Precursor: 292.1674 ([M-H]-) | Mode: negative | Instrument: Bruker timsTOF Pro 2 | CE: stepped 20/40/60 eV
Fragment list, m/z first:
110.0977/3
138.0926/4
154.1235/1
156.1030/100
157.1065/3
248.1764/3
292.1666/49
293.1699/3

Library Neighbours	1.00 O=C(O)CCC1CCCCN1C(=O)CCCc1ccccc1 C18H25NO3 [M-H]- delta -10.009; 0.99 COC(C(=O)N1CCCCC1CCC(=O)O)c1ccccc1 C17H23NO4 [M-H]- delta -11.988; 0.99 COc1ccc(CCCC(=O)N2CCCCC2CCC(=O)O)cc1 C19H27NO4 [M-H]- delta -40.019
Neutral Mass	293.1739
Formula	C15H23N3O3
Precursor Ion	C15H22N3O3-
Fragments	248.1764 C14H22N3O-, 156.1030 C8H14NO2-, 138.0926 C8H12NO-, 110.0977 C7H12N-
Rdbe	6
Groups	carboxylic acid; amide; piperidine; pyrazole
Smiles	Cn1cc(CCC(=O)N2CCCCC2CCC(=O)O)cn1
